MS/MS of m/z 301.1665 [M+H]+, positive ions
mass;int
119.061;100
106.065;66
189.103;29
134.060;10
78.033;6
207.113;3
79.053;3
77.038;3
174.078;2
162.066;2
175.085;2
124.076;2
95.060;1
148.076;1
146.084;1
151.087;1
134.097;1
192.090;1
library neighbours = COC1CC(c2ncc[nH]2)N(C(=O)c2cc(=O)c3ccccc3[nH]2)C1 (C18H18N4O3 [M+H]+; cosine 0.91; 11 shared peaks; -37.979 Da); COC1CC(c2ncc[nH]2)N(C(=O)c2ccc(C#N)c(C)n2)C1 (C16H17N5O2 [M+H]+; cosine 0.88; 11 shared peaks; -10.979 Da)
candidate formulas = C16H20N4O2 (+2.0 ppm), C15H24O6 (+6.4 ppm), C12H26ClFN2O3 (-7.9 ppm), C13H24N4O2S (-9.2 ppm); 25 CHNOPSFCl formulas within 10 ppm
formula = C16H20N4O2
rdbe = 9
smiles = CCc1ccnc(C(=O)N2CC(OC)CC2c2ncc[nH]2)c1
instrument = Bruker timsTOF Pro 2
collision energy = 40 eV
ccs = 172.7
